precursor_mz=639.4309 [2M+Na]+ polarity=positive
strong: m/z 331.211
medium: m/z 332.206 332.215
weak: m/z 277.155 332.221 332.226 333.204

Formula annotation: C16H28N4O2. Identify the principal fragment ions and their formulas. 331.211 C16H28N4NaO2+. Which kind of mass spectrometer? Bruker timsTOF Pro 2. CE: 40 eV. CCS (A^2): 258.4.
